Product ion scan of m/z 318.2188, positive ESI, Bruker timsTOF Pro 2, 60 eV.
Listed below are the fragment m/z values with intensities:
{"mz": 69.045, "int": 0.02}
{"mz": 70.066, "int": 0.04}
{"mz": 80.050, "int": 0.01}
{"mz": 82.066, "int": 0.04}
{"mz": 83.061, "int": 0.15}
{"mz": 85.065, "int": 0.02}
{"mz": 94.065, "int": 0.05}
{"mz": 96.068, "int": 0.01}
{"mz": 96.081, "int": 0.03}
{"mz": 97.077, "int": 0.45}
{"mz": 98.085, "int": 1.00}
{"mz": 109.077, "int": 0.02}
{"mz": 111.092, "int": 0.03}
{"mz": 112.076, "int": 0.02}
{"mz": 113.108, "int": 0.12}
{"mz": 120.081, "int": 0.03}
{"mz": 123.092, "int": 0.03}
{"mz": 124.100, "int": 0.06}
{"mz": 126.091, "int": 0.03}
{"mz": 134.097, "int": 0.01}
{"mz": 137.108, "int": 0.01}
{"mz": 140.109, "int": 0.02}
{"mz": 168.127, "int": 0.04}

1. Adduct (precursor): [M+H]+
2. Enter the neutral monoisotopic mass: 317.2103
3. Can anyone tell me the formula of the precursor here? C18H28N3O2+
4. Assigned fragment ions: 124.100 C7H12N2+; 113.108 C6H13N2+; 98.085 C5H10N2+; 97.077 C5H9N2+; 83.061 C4H7N2+
5. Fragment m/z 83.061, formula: C4H7N2+
6. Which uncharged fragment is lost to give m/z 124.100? C11H16NO2
7. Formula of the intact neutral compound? C18H27N3O2
8. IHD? 7
9. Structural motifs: amide, tertiary amine, benzene ring, piperazine
10. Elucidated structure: Cc1ccc(NC(=O)CN2CCN(CC3CCCO3)CC2)cc1
